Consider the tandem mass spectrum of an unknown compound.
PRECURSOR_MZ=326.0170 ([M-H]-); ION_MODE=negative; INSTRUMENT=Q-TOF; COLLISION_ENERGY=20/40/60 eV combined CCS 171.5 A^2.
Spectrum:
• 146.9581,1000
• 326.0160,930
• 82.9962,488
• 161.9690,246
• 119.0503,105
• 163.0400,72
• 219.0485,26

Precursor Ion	C13H12NO5S2-
Fragments	163.0400 C9H7O3-, 161.9690 C4H4NO2S2-, 146.9581 C4H3O2S2-, 119.0503 C8H7O-, 82.9962 C4H3S-
Formula	C13H13NO5S2
Smiles	O=C(O)C(Cc1ccc(O)cc1)NS(=O)(=O)c1ccsc1
